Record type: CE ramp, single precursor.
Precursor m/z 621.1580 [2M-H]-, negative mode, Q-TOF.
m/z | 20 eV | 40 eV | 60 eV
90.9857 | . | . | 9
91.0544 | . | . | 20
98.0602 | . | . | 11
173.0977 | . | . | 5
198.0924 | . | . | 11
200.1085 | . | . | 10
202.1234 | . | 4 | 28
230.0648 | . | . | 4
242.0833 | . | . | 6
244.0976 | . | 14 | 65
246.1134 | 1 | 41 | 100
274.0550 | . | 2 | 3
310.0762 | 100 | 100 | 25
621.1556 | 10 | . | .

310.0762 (C14H16NO5S-) rules the low-energy spectrum, and 246.1134 (C14H16NO3-) rules the high-energy one.
- Product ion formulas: 310.0762 C14H16NO5S-; 246.1134 C14H16NO3-; 244.0976 C14H14NO3-; 202.1234 C13H16NO-; 200.1085 C13H14NO-; 198.0924 C13H12NO-; 98.0602 C5H8NO-; 91.0544 C7H7-
- Based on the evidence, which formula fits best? C14H17NO5S
- Write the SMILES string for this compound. O=C(O)c1cccc(CCNC(=O)C2CCS(=O)(=O)C2)c1
